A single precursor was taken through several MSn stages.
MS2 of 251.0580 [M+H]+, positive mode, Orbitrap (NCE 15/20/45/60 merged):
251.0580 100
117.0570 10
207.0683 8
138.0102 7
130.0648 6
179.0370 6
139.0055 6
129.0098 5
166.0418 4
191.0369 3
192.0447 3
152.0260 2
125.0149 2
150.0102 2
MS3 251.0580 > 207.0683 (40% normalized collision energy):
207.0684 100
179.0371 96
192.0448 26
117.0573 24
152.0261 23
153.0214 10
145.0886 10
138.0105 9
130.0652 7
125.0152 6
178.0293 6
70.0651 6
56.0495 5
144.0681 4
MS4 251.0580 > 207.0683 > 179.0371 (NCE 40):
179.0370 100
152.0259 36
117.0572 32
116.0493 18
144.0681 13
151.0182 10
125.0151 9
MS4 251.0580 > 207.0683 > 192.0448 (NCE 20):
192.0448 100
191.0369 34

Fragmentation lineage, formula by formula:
C12H12ClN2O2+ -(CO2)-> C11H12ClN2+ -(C2H4)-> C9H8ClN2+
C12H12ClN2O2+ -(CO2)-> C11H12ClN2+ -(CH3)-> C10H9ClN2+
Chemical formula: C12H11ClN2O2
Which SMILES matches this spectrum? CCc1c(C(=O)O)cnn1-c1ccc(Cl)cc1
